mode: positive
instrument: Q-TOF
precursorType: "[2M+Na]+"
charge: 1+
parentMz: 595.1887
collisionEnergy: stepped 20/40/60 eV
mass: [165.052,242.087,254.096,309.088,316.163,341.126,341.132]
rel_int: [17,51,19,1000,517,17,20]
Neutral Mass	286.0987
Precursor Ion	C24H36N4NaO8S2+
Formula	C12H18N2O4S
Rdbe	5
Groups	amide; methoxy; sulfonamide; benzene ring
Smiles	COc1ccc(S(=O)(=O)NC(C(N)=O)C(C)C)cc1
